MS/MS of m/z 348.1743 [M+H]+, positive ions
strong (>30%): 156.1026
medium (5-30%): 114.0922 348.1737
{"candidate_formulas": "C18H25N3O2S (+0.8 ppm), C11H28ClFN5O2P (+4.9 ppm), C20H23F2NO2 (-7.7 ppm), C11H25F3N5O2P (-8.0 ppm), C15H26ClF4NO (+9.0 ppm); 50 CHNOPSFCl formulas within 10 ppm", "formula": "C18H25N3O2S", "fragments": "156.1026 C8H14NO2+; 114.0922 C6H12NO+", "name": "N-[2-({2-[(2-cyano-2-methylethyl)sulfanyl]phenyl}carbamoyl)ethyl]-2,2-dimethylpropanamide", "smiles": "CC(C#N)CSc1ccccc1NC(=O)CCNC(=O)C(C)(C)C", "instrument": "Bruker timsTOF Pro 2", "collision_energy": "20 eV", "ccs": "259.5"}
